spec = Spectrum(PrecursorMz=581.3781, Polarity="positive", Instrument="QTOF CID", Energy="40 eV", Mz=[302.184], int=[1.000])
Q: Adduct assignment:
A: [2M+Na]+
Q: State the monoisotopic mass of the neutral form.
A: 279.1947
Q: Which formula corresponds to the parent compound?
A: C15H25N3O2
Q: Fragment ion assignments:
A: 302.184 C15H25N3NaO2+
